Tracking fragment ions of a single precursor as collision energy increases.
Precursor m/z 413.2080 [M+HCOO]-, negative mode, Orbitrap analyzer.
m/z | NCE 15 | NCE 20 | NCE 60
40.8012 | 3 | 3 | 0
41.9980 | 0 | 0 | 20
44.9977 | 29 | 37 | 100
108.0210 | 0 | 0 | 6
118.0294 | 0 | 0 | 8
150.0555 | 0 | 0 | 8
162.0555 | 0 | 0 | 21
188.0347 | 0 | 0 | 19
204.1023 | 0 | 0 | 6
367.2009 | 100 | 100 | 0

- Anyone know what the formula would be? C22H28N2O3
- Please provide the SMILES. Cc1ccc(CNC(=O)C(CC(C)C)NC(=O)c2ccc(OC)cc2)cc1
